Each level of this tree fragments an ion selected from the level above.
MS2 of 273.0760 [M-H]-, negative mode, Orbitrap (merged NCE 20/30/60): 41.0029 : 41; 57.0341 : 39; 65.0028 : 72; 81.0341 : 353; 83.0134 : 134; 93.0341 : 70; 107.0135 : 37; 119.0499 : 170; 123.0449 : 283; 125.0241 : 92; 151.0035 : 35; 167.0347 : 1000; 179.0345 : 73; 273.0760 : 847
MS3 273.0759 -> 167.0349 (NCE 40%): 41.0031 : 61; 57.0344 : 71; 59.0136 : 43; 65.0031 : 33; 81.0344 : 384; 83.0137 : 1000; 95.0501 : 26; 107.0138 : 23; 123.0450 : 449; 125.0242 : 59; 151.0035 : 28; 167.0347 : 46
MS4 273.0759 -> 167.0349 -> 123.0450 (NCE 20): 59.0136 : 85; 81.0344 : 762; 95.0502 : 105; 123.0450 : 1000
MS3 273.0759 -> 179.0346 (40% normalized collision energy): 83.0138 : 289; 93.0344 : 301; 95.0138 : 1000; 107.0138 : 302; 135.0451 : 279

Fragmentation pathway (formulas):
C15H13O5- -(C7H6O)-> C8H7O4- -(CO2)-> C7H7O2-
C15H13O5- -(C6H6O)-> C9H7O4-
FORMULA: C15H14O5
NP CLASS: Shikimates and Phenylpropanoids / Flavonoids
SMILES: O=C(CCc1ccc(O)cc1)c1c(O)cc(O)cc1O
NAME: phloretin
REPORTED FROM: Vicia faba, Malus pumila, Malus domestica, among others
